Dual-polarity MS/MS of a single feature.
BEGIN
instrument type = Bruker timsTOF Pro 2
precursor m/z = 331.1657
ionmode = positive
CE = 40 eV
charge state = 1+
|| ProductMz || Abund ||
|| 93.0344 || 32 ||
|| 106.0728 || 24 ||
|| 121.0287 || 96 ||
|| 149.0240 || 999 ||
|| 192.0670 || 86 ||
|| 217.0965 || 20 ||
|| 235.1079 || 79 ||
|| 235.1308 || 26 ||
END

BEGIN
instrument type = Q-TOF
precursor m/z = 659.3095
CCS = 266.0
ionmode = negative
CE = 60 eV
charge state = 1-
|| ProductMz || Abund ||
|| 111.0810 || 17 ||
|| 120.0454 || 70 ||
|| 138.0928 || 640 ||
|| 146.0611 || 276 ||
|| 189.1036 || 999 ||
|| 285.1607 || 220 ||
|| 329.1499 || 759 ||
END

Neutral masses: 330.1584 from 331.1657 as [M+H]+; 330.1584 from 659.3095 as [2M-H]-.
Assigned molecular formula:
C18H22N2O4
Top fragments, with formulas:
from the [M+H]+ precursor, 235.1079 C12H15N2O3+; 149.0240 C8H5O3+; 121.0287 C7H5O2+; 93.0344 C6H5O+
Please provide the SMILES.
O=C(O)c1cccc(C(=O)N2CCN(C(=O)C3CCCC3)CC2)c1
Identify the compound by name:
3-(4-cyclopentanecarbonylpiperazine-1-carbonyl)benzoic acid
